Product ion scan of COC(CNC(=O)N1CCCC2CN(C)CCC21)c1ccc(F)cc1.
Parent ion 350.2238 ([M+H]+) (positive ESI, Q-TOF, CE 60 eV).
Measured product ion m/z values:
110.097   100;
181.134   62;
138.072   60;
108.082   59;
95.086   54;
118.066   52;
96.082   50;
94.066   44;
124.113   42;
136.113   42;
91.055   35;
82.066   33;
146.041   31;
70.067   28;
179.118   28;
120.081   27
Ion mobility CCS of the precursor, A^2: 181.3
